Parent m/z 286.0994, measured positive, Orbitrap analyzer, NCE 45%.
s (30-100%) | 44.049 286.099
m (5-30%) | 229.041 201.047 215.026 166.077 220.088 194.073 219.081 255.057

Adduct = [M+H]+
Formula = C17H16ClNO
Name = Asenapine
Smiles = CN1CC2c3ccccc3Oc3ccc(Cl)cc3C2C1
